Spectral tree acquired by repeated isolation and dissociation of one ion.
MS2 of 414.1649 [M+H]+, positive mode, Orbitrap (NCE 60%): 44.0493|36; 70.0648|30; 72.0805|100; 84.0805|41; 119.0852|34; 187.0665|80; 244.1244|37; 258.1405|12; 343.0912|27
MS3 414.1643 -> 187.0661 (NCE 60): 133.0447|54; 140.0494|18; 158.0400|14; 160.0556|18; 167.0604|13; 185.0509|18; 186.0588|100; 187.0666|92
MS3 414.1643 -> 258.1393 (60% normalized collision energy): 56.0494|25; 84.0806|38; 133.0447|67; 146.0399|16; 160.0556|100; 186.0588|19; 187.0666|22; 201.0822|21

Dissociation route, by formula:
C22H25FN3O2S+ -(C11H17NO2S)-> C11H8FN2+
C22H25FN3O2S+ -(C7H8O2S)-> C15H17FN3+
Which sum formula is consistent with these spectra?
C22H24FN3O2S
Structure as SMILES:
CCN1CCN(c2c(S(=O)(=O)c3ccc(C)cc3)cnc3ccc(F)cc23)CC1
